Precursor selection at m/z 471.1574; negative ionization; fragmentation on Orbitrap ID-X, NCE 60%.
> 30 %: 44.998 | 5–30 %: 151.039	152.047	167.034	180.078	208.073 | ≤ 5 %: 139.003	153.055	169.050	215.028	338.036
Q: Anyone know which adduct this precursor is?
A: [M+HCOO]-
Q: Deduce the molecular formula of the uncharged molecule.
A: C23H26N2O4S
Q: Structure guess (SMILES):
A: CCOc1cc(C(=O)NCc2cncc(-c3ccsc3)c2)cc(OCC)c1OCC
